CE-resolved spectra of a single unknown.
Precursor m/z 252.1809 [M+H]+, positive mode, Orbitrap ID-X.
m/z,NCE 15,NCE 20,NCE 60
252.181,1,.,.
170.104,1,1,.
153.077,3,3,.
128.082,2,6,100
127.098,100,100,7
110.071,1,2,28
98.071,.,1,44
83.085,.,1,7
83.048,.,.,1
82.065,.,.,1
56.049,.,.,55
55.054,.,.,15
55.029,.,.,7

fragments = 127.098 C5H11N4+, 110.071 C5H8N3+, 98.071 C4H8N3+, 56.049 C3H6N+, 55.054 C4H7+
formula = C12H21N5O
smiles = CCc1n[nH]c(CNC(=O)NC2(C)CCCC2)n1
